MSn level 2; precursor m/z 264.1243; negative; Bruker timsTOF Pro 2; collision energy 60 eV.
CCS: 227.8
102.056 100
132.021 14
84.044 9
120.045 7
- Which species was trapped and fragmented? [M-H]-
- Formulas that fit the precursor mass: C14H19NO4 (+0.6 ppm), C12H21F2NOS (+1.5 ppm), C7H19N7O2S (-2.0 ppm), C7H16FN7O3 (+6.5 ppm), C12H24FNS2 (-7.0 ppm); 13 CHNOPSFCl formulas within 10 ppm
- What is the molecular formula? C14H19NO4
- Resolved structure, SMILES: CCOc1ccc(CC(=O)NCCCC(=O)O)cc1
